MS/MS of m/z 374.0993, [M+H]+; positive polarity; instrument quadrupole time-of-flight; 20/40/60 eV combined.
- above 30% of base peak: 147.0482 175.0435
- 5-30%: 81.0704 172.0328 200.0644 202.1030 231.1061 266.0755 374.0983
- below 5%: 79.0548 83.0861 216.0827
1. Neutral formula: C17H21ClFNO3S
2. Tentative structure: Cc1c(F)cc(Cl)c2c1CCCN2C(=O)CC1CCCS(=O)(=O)C1
